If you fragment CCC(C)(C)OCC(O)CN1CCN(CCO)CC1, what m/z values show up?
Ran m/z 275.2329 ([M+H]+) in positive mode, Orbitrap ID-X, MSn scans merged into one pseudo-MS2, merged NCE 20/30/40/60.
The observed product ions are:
#Mass,rel_int,label
42.034,21,C2H4N+
44.049,26,C2H6N+
45.033,24,C2H5O+
56.049,70,C3H6N+
70.065,121,C4H8N+
84.081,35,C5H10N+
88.076,73,C4H10NO+
97.076,60,C5H9N2+
99.092,24,C5H11N2+
100.076,83,C5H10NO+
118.086,76,C5H12NO2+
128.094,46,C6H12N2O+
143.118,34,C7H15N2O+
187.144,56,C9H19N2O2+
205.155,999,C9H21N2O3+
275.233,46,C14H31N2O3+
